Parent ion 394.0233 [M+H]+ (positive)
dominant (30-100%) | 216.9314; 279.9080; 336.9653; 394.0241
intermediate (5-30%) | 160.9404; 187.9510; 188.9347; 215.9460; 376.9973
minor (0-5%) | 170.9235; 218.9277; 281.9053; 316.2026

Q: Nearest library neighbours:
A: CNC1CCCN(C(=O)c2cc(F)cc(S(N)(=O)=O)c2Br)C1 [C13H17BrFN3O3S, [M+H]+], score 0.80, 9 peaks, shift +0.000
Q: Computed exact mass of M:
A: 393.0158
Q: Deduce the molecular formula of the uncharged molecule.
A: C13H17BrFN3O3S
Q: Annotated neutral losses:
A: H3N (ammonia) to 376.9973
Q: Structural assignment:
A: CC1CN(C(=O)c2cc(F)cc(S(N)(=O)=O)c2Br)CC(C)N1
Q: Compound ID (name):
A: 2-bromo-3-(3,5-dimethylpiperazine-1-carbonyl)-5-fluorobenzene-1-sulfonamide
Q: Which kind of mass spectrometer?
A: Bruker timsTOF Pro 2
Q: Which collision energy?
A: 20/40/60 eV combined
Q: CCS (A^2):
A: 206.2
